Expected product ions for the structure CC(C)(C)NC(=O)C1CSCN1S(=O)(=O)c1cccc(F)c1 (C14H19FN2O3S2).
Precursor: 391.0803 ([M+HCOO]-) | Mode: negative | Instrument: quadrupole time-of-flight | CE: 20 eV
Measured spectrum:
high | 158.065 [C7H12NOS-]; 158.992 [C6H4FO2S-]; 299.086 [C13H16FN2O3S-]; 345.074 [C14H18FN2O3S2-]
Collision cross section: 181.0
